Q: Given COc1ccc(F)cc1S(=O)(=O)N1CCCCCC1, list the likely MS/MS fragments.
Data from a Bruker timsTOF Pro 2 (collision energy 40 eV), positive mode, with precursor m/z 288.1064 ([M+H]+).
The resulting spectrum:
M/Z & rel. int. \\
70.067 & 40 \\
77.040 & 25 \\
84.082 & 26 \\
95.030 & 97 \\
97.046 & 52 \\
98.098 & 100 \\
141.036 & 19 \\
189.002 & 18 \\
